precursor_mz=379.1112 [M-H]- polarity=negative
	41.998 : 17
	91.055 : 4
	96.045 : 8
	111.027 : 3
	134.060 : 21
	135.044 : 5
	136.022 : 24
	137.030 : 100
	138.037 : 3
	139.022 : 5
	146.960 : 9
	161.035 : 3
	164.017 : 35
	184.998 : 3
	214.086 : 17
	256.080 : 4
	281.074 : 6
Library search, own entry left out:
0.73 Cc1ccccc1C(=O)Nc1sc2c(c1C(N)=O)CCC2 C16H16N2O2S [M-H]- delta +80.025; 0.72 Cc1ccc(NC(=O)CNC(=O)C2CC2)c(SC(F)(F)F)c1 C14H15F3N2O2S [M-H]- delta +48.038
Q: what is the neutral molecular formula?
C21H20N2O3S
Are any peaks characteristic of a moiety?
41.998 = cyanate
Enter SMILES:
C1CCc2sc(NC(=O)c3ccccc3C)c(C(=O)NCc3ccco3)c21
Which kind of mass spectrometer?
Orbitrap ID-X
Which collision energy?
60% (normalized)
